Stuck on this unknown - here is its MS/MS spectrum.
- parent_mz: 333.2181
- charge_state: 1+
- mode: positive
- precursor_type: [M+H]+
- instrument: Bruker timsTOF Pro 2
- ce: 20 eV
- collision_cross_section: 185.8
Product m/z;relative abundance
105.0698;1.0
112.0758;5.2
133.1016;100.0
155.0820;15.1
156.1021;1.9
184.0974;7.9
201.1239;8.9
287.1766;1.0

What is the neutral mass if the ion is [M+H]+? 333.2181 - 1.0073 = 332.2108 Da.
How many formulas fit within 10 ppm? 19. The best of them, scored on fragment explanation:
C12H28N8OS +0.4 ppm, 100%
C19H28N2O3 +2.5 ppm, 100%
C13H29N6O2P +5.6 ppm, 100%
C12H25FN8O2 +7.1 ppm, 100%
Coverage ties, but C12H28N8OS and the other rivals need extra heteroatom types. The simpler C19H28N2O3 is right (+2.5 ppm; RDBE 7).
Interpretation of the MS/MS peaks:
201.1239 C9H17N2O3+, loss of C10H12
184.0974 C9H14NO3+, loss of C10H15N
155.0820 C7H11N2O2+, loss of C12H18O
133.1016 C10H13+, loss of C9H16N2O3
112.0758 C6H10NO+, loss of C13H19NO2
Thus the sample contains ethyl 4-{[1-(2,5-dimethylphenyl)ethyl]carbamoyl}piperidine-1-carboxylate (C19H28N2O3), drawn as CCOC(=O)N1CCC(C(=O)NC(C)c2cc(C)ccc2C)CC1.
